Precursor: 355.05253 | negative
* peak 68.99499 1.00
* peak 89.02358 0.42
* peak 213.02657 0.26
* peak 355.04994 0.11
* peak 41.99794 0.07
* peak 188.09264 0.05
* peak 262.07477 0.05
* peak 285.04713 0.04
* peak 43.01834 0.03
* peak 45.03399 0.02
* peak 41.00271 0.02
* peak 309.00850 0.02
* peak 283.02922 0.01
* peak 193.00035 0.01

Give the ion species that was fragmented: [M-H]-. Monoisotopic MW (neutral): 356.0596. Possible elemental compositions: C13H10F6N2O3 (+0.7 ppm), C13H19ClFO6P (+1.8 ppm), C18H13ClF4O (+2.0 ppm), C11H18FN2O6PS (-2.6 ppm), C11H15F6O4P (-4.0 ppm); 75 CHNOPSFCl formulas within 5 ppm. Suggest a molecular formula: C13H10F6N2O3. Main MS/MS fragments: 285.04713 C10H7F6N2O-; 43.01834 C2H3O-; 41.99794 CNO-. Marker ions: 41.99794 = cyanate. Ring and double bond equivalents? 7. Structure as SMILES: CCOC(=O)N1C(=O)c2ccccc2NC1(C(F)(F)F)C(F)(F)F. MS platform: Orbitrap ID-X. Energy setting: merged NCE 15/20/60.
